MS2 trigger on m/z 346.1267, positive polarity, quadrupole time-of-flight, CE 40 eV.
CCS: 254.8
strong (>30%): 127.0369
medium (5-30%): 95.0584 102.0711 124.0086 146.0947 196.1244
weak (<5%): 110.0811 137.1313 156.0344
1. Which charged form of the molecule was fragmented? [M+H]+
2. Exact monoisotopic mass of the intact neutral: 345.1210
3. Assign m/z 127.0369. C7H5F2+
4. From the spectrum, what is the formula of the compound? C16H21F2NO3S
5. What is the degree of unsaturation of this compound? 6
6. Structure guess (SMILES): CCC(NC(=O)CS(=O)(=O)C1CCCC1)c1cc(F)ccc1F
